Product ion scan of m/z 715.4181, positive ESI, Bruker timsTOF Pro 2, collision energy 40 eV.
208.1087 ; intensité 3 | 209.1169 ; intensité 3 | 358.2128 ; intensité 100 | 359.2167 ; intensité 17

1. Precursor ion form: [2M+H]+
2. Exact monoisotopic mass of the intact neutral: 357.2052
3. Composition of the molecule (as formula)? C20H27N3O3
4. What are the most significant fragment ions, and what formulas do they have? 358.2128 C20H28N3O3+
5. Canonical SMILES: COC(=O)C1CCc2nnc(COc3cc(C)ccc3C(C)C)n2CC1
